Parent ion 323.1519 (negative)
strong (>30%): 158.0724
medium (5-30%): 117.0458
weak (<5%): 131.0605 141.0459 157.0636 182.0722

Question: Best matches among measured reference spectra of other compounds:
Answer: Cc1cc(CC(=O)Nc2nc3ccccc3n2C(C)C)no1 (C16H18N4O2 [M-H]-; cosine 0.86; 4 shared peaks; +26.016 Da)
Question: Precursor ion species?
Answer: [M-H]-
Question: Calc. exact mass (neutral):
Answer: 324.1586
Question: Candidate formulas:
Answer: C18H20N4O2 (+1.7 ppm), C14H28O6S (-4.6 ppm), C16H19F3N4 (+9.2 ppm), C16H30Cl2O2 (-9.6 ppm); 34 CHNOPSFCl formulas within 10 ppm
Question: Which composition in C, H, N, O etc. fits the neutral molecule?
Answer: C18H20N4O2
Question: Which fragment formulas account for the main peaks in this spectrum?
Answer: 158.0724 C9H8N3-, 141.0459 C9H5N2-, 117.0458 C7H5N2-
Question: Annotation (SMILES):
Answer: Cc1noc(C)c1C(C)CC(=O)Nc1ccccc1-c1ncc[nH]1
Question: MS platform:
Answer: Bruker timsTOF Pro 2
Question: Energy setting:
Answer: 60 eV
Question: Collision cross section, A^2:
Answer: 176.0
